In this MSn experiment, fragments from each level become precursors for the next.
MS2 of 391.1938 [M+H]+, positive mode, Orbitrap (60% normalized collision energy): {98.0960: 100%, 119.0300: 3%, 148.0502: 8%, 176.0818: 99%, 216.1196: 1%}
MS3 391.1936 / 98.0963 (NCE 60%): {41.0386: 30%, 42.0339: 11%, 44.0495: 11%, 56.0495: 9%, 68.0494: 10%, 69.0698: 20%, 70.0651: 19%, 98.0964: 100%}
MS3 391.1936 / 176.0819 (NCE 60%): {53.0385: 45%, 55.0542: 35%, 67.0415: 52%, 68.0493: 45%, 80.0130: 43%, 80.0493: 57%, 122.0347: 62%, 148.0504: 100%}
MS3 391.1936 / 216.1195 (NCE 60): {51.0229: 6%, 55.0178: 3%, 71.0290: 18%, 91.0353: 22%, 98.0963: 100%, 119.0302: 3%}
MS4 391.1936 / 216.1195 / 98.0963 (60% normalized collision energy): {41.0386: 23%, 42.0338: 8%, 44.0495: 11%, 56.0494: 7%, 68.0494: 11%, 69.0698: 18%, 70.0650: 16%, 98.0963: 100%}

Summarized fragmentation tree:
C20H25F2N4O2+, minus C14H13F2N3O2 gives C6H12N+
C20H25F2N4O2+, minus C11H15F2NO gives C9H10N3O+
C20H25F2N4O2+, minus C9H9N3O gives C11H16F2NO+, minus C5H4F2O gives C6H12N+
formula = C20H24F2N4O2
smiles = n1c(C2CC2)cn2nc(OCC3CCN(C(=O)C4CC(F)(F)C4)CC3)ccc12
